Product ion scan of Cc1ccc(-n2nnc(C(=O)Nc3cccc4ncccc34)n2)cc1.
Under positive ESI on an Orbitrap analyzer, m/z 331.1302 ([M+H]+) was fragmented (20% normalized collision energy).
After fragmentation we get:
Ion m/z	Int.	ion
65.038	25
91.054	254	C7H7+
109.064	516
119.060	1000
184.063	37
185.071	167
275.118	54
331.131	77	C18H15N6O+
